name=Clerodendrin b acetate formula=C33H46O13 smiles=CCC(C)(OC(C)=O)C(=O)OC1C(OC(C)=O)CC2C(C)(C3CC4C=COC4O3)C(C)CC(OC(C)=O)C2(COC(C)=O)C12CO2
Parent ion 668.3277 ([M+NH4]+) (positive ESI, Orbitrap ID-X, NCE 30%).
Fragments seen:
strong (>30%): 73.0645 [C4H9O+] 201.1275 [C14H17O+]
medium (5-30%): 183.1170 173.1327 [C13H17+] 311.1647 [C20H23O3+] 171.1170 [C13H15+] 111.0439 [C6H7O2+] 143.0702 [C7H11O3+] 83.0489 [C5H7O+] 293.1541 115.0753 [C6H11O2+] 265.1595 219.1383 [C14H19O2+]
weak (<5%): 283.1698 157.1010 [C12H13+] 329.1750 [C20H25O4+]
